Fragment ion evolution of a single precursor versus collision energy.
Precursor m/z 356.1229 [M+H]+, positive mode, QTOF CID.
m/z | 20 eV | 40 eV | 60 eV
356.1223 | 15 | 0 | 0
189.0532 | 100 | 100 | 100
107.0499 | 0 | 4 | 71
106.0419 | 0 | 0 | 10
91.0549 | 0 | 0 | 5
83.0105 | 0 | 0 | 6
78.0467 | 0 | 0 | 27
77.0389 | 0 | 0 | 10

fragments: 189.0532 C9H8F3O+, 77.0389 C6H5+
formula: C16H16F3N3O3
smiles: Cc1nc(C(=O)NCc2ccc(OCC(F)(F)F)cc2)c(=O)[nH]c1C
